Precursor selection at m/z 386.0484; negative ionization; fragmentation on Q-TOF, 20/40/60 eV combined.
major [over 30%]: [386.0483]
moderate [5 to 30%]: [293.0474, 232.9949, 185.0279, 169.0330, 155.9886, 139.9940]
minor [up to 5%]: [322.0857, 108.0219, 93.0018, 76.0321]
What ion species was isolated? [M-H]-. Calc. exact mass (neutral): 387.0559. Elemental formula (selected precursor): C14H16N3O6S2-. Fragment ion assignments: 232.9949 C8H9O4S2-, 169.0330 C8H9O2S-, 155.9886 C4H2N3O2S-. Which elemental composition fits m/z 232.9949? C8H9O4S2-. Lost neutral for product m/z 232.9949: C6H7N3O2. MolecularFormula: C14H17N3O6S2. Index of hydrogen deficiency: 8. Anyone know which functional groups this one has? ester; sulfone; sulfonamide; benzene ring; pyrazole. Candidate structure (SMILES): c1cc(S(=O)(=O)Nc2cc(C(=O)OCC)n[nH]2)ccc1S(=O)(=O)CC. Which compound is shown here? ethyl 5-[4-(ethanesulfonyl)benzenesulfonamido]-1H-pyrazole-3-carboxylate.
